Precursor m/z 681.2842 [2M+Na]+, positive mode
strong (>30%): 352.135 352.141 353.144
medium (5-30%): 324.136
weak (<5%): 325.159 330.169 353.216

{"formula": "C16H19N5O3", "instrument": "Bruker timsTOF Pro 2", "collision_energy": "20 eV", "ccs": "248.1"}
